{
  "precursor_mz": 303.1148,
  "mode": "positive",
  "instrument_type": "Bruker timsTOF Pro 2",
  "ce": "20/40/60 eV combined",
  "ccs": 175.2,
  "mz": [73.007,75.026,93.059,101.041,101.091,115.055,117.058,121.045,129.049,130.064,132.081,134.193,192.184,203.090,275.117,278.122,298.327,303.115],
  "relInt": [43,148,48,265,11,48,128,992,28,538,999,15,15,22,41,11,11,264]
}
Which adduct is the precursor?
[M+H-CH3OH]+
What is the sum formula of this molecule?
C17H19FN2O4
Structure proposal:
COC(C)(C(=O)N1CC(c2cc(CO)on2)C1)c1ccccc1F
